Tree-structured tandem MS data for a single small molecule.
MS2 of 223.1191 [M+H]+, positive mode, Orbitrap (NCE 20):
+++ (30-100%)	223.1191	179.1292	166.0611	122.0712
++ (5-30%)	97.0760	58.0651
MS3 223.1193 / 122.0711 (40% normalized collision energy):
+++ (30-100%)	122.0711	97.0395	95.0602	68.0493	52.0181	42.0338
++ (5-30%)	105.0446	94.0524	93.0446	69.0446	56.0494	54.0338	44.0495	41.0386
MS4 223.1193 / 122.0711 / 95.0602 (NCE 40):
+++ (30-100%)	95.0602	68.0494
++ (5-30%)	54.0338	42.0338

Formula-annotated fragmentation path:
C10H15N4O2+, minus C4H7NO2 gives C6H8N3+, minus CHN gives C5H7N2+
What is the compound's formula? C10H14N4O2. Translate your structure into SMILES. CN1CCN(c2cnc(C(=O)O)cn2)CC1.
